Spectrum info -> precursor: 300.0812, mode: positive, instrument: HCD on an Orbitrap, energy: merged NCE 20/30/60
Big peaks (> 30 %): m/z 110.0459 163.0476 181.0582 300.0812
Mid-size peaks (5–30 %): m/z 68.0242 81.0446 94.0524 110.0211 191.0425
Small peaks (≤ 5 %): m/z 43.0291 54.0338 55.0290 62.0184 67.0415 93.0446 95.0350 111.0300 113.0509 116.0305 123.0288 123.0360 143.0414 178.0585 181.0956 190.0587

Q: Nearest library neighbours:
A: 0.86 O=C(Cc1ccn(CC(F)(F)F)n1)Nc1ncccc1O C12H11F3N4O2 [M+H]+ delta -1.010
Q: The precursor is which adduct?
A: [M+H]+
Q: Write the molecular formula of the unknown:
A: C10H8F3N7O
Q: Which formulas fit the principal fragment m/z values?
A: 163.0476 C6H6F3N2+, 110.0459 C3H4N5+, 93.0446 C5H5N2+, 81.0446 C4H5N2+, 68.0242 C2H2N3+
Q: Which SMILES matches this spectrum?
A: FC(F)(F)Cn1ccc(Cc2nc(-c3ncn[nH]3)no2)n1
